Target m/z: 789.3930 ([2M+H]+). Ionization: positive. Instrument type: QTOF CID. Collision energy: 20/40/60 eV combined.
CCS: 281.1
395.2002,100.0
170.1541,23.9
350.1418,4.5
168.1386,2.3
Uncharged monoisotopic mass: 394.1926
Provide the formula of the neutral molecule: C20H30N2O4S
Fragment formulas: 395.2002 C20H31N2O4S+; 350.1418 C18H24NO4S+; 170.1541 C10H20NO+
How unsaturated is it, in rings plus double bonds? 7
What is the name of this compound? N-ethyl-4-{2-[4-(oxan-3-yl)piperidin-1-yl]-2-oxoethyl}benzene-1-sulfonamide
In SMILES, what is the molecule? CCNS(=O)(=O)c1ccc(CC(=O)N2CCC(C3CCCOC3)CC2)cc1
